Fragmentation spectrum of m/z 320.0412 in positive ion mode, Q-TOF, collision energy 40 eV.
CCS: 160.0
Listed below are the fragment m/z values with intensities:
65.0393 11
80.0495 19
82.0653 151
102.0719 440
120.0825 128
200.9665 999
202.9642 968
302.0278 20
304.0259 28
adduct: [M+H]+
formula: C11H15BrFN3O2
smiles: CCc1n[nH]c(C(=O)N2CC(F)CC2CO)c1Br
name: [(2S,4S)-1-(4-bromo-3-ethyl-1H-pyrazole-5-carbonyl)-4-fluoropyrrolidin-2-yl]methanol
